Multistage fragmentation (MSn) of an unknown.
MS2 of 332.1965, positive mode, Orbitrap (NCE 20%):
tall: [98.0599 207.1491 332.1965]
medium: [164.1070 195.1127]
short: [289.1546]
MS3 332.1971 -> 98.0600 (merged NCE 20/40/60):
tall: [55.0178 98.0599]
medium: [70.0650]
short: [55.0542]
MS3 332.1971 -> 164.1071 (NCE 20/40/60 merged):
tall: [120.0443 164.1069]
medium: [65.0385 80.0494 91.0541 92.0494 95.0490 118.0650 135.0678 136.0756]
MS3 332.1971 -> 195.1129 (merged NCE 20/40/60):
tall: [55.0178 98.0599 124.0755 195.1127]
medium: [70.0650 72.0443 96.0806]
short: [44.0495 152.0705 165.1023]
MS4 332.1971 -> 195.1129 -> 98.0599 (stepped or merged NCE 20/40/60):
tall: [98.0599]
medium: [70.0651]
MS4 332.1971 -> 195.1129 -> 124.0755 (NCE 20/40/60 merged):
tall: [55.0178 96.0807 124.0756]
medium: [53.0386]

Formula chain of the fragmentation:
C18H26N3O3+ -(C13H18N2O2)-> C5H8NO+
C18H26N3O3+ -(C8H12N2O2)-> C10H14NO+
C18H26N3O3+ -(C8H11NO)-> C10H15N2O2+ -(C5H7NO)-> C5H8NO+
C18H26N3O3+ -(C8H11NO)-> C10H15N2O2+ -(C3H5NO)-> C7H10NO+
Q: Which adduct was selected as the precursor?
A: [M+H]+
Q: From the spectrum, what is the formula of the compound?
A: C18H25N3O3
Q: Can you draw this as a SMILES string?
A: CCOc1ccccc1N1CCN(C(=O)C2CCCC(=O)N2)CC1
